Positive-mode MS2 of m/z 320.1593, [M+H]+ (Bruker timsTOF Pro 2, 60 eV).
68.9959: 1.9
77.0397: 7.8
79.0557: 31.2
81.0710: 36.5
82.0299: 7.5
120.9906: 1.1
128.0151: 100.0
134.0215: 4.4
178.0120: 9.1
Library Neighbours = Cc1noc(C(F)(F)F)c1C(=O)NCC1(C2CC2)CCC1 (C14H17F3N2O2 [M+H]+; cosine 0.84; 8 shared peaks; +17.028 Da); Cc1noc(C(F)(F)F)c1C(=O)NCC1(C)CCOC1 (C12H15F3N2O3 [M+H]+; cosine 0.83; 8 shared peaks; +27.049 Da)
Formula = C14H20F3N3O2
Smiles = Cc1noc(C(F)(F)F)c1C(=O)NCC1(N(C)C)CCCC1
